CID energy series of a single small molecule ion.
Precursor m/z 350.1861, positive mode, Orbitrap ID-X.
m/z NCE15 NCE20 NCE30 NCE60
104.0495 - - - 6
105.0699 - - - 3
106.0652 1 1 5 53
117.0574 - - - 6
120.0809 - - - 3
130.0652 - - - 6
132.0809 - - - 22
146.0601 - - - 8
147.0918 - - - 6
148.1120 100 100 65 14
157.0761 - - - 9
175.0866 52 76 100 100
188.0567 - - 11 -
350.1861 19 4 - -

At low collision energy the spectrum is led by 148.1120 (C10H14N+); at high energy, 175.0866 (C10H11N2O+) takes over.
State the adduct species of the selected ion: [M+H]+. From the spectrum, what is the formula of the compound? C21H23N3O2. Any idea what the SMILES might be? CC1CCc2ccccc2N1C(=O)CNc1ccc2c(c1)C(=O)NCC2.
